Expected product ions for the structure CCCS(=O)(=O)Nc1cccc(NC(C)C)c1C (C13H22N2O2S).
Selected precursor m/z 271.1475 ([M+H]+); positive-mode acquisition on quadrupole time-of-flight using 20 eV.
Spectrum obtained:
121.076 | 27% [C7H9N2+] / 122.084 | 13% [C7H10N2+] / 229.101 | 100% [C10H17N2O2S+] / 271.148 | 7% [C13H23N2O2S+]
CCS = 165.6
